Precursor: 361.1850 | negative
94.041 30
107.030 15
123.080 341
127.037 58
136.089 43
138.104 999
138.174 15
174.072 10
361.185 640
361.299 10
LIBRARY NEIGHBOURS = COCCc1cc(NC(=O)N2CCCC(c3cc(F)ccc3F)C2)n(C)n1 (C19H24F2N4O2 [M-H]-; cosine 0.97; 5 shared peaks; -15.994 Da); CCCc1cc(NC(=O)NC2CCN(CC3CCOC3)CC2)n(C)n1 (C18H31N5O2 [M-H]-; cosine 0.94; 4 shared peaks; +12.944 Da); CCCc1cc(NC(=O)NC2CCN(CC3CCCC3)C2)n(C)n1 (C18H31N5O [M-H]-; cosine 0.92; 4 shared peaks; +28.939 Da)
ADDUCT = [M-H]-
FORMULA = C19H24F2N4O
PRECURSOR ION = C19H23F2N4O-
FRAGMENTS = 138.104 C7H12N3-, 127.037 C7H5F2-, 94.041 C4H4N3-
SMILES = CCCc1cc(NC(=O)N2CCCC(c3cc(F)ccc3F)C2)n(C)n1
INSTRUMENT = Bruker timsTOF Pro 2
COLLISION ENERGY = 20/40/60 eV combined
CCS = 194.7
